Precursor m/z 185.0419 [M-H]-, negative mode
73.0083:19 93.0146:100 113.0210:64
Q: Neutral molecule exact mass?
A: 186.0492
Q: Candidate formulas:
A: C9H8F2O2 (-0.3 ppm), C4H9ClF2N4 (+4.3 ppm)
Q: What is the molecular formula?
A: C9H8F2O2
Q: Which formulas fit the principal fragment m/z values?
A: 113.0210 C6H3F2-; 93.0146 C6H2F-; 73.0083 C6H-
Q: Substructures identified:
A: carboxylic acid; benzene ring; aryl fluoride
Q: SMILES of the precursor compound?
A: O=C(O)CCc1ccc(F)c(F)c1
Q: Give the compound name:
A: 3,4-Difluorohydrocinnamic acid
Q: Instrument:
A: Orbitrap ID-X
Q: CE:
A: NCE 60%
